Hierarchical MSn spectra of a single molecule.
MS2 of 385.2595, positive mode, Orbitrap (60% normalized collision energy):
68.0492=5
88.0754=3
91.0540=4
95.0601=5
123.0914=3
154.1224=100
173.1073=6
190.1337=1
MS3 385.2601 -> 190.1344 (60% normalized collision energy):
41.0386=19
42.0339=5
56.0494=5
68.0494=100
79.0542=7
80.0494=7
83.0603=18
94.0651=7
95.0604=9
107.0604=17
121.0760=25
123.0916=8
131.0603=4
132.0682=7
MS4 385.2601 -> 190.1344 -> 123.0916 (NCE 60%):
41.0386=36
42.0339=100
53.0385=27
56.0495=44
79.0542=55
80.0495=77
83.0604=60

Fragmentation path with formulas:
C22H33N4O2+ -(C11H17NO2)-> C11H16N3+ -(C4H5N)-> C7H11N2+
Q: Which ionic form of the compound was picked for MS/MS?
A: [M+H]+
Q: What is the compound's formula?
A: C22H32N4O2
Q: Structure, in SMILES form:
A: Cn1nccc1C1=CC2CCC(C1)N2C(=O)CC1(N2CCOCC2)CCCC1
